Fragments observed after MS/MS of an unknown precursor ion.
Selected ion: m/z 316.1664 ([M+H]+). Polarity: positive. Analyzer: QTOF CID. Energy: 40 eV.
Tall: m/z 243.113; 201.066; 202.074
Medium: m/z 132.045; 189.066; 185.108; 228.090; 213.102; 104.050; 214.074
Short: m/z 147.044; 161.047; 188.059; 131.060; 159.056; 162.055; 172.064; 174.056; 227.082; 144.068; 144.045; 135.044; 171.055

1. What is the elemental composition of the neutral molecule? C17H21N3O3
2. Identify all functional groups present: amide, benzene ring, imidazole
3. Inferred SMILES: CCCC(NC(=O)CC)c1nc(-c2ccc3c(c2)OCO3)c[nH]1
4. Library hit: N-{1-[4-(1,3-dioxaindan-5-yl)-1H-imidazol-2-yl]butyl}propanamide
